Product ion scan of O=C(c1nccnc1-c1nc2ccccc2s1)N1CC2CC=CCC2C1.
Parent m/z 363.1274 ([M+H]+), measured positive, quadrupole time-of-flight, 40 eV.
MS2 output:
240.0231 100
212.0282 71
185.0172 14
242.0206 6
214.0277 5
CCS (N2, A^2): 185.1
